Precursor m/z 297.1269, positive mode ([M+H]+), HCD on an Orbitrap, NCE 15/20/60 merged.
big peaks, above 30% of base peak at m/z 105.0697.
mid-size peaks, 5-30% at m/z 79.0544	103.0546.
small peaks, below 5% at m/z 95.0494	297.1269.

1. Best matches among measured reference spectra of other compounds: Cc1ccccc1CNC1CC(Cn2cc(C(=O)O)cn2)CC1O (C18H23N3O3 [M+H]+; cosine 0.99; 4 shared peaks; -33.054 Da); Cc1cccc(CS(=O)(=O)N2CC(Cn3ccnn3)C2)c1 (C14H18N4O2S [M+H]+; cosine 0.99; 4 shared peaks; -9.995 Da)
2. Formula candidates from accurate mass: C14H20N2O3S (+0.5 ppm), C15H13FN6 (+3.5 ppm), C11H18F2N2O5 (+4.2 ppm); 16 CHNOPSFCl formulas within 5 ppm
3. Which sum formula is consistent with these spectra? C14H20N2O3S
4. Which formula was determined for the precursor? C14H21N2O3S+
5. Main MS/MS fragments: 105.0697 C8H9+; 103.0546 C8H7+; 79.0544 C6H7+
6. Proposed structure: Cc1ccccc1CN(C)C(=O)CN1CCCS1(=O)=O
